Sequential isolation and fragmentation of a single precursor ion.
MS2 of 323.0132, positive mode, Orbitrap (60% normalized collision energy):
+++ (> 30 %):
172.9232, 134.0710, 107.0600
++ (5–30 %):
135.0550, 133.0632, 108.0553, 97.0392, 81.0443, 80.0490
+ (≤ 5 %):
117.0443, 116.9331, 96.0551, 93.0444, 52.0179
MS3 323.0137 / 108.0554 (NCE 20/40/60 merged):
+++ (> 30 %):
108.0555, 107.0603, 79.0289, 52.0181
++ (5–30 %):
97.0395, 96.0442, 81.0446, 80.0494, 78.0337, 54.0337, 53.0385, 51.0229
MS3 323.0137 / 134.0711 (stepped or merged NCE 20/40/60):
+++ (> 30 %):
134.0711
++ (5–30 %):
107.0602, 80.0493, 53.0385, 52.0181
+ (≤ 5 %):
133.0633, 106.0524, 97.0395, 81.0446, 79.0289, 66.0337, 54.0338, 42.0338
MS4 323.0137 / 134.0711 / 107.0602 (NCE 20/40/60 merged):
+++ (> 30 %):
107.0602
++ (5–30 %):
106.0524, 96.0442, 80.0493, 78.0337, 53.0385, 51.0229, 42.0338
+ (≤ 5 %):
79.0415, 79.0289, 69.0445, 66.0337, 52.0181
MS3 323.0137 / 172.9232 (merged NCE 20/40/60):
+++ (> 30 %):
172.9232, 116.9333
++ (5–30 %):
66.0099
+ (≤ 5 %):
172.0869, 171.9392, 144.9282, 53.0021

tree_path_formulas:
C12H12BrN4O2+, minus C7H6BrNO2 gives C5H6N3+
C12H12BrN4O2+, minus C5H4BrNO2 gives C7H8N3+, minus CHN gives C6H7N2+
C12H12BrN4O2+, minus C7H10N4 gives C5H2BrO2+
{"adduct": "[M+H]+", "formula": "C12H11BrN4O2", "smiles": "O=C(NC1CN(c2cnccn2)C1)c1ccc(Br)o1"}
